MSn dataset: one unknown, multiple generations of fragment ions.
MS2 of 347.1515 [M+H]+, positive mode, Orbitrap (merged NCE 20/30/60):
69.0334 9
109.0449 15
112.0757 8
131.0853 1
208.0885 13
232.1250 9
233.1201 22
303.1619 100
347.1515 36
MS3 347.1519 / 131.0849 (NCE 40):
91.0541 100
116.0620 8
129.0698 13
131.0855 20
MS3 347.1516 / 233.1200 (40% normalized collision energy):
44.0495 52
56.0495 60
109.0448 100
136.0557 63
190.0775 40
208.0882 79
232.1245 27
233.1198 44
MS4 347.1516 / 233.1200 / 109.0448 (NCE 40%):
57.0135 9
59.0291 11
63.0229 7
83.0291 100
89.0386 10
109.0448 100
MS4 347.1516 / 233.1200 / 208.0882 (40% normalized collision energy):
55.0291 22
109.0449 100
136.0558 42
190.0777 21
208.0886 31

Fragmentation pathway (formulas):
C17H20FN4O3+, minus C5H6O3 gives C12H14FN4+, minus C5H8N4 gives C7H6F+
{"formula": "C17H19FN4O3", "smiles": "CC(C)(C(=O)O)C(=O)N1CCn2c(Cc3ccccc3F)nnc2C1"}
